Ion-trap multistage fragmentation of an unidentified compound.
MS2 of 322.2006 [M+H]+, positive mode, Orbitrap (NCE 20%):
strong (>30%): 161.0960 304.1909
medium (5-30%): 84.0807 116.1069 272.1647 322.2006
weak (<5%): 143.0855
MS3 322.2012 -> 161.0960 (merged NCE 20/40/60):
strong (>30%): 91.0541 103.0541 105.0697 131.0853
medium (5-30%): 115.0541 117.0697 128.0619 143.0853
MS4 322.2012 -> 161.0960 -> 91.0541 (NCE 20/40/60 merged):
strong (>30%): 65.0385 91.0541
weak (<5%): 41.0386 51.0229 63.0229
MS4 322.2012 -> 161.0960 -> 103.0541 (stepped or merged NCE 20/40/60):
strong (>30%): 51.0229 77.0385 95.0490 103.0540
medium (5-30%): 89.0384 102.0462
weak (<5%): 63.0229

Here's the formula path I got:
C18H28NO4+ -(C7H15NO3)-> C11H13O+ -(C4H6O)-> C7H7+
C18H28NO4+ -(C7H15NO3)-> C11H13O+ -(C3H6O)-> C8H7+
MolecularFormula: C18H27NO4. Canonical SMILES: COCCC(C)(O)CNC(=O)C1(c2ccccc2)CCOCC1.
